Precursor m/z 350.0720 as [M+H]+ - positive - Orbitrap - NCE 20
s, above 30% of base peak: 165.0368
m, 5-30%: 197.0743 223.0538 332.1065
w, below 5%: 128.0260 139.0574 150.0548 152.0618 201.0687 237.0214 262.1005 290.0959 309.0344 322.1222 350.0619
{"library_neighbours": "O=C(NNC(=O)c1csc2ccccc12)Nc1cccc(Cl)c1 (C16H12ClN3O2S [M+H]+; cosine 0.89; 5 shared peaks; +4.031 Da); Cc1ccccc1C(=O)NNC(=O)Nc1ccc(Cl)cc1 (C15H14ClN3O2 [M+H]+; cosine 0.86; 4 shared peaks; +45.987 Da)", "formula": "C16H16ClN3O2S", "fragments": "223.0538 C10H11N2O2S+, 197.0743 C9H13N2OS+, 165.0368 C9H9OS+", "rdbe": "10"}
